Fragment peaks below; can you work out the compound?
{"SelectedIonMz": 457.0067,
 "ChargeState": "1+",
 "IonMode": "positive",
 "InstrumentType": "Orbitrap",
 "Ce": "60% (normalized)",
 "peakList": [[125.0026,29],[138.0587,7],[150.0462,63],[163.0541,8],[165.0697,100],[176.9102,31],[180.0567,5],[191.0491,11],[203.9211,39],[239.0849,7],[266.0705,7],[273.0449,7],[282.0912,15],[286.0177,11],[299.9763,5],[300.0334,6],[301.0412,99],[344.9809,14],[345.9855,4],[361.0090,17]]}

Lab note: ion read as [M+H]+, so M = 457.0067 - 1.0073 = 455.9994 Da.
Allowing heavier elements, C17H15BrClFN4O3 fits at -1.3 ppm (RDBE 11).
Assign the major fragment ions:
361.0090 C15H11BrFN4O+, loss of C2H5ClO2
300.0334 C15H8ClFN3O+, loss of C2H8BrNO2
203.9211 C6H4BrClN+, loss of C11H12FN3O3
180.0567 C8H7FN3O+, loss of C9H9BrClNO2
Assigned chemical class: Organoheterocyclic compounds > Benzimidazoles
Output: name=Selumetinib; formula=C17H15BrClFN4O3; smiles=Cn1cnc2c(F)c(Nc3ccc(Br)cc3Cl)c(C(=O)NOCCO)cc21
